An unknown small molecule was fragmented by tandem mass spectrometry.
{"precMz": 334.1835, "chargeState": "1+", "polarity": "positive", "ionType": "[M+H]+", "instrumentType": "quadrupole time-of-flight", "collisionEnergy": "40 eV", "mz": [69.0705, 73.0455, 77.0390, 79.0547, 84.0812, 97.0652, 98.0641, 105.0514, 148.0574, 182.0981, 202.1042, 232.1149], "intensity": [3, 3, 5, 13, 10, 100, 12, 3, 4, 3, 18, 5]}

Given [M+H]+, one obtains M = 334.1835 - 1.0073 = 333.1762 Da.
Accurate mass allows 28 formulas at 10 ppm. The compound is C16H25F2NO4 (+3.2 ppm, 4 rings plus double bonds).
Interpretation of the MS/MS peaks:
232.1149 C11H16F2NO2+, loss of C5H10O2
202.1042 C10H14F2NO+, loss of C6H12O3
148.0574 C6H8F2NO+, loss of C10H18O3
97.0652 C6H9O+, loss of C10H17F2NO3
84.0812 C5H10N+, loss of C11H16F2O4
79.0547 C6H7+, loss of C10H19F2NO4
77.0390 C6H5+, loss of C10H21F2NO4
Explained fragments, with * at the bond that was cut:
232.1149 *CN(CC(*)(C)C)C(=O)C(F)(F)C1(O)CCC1
97.0652 *CC1(*)CCCOC1
Match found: C16H25F2NO4 / FC(F)(C(=O)N1CC(C)(C)OC2(CCCOC2)C1)C1(O)CCC1
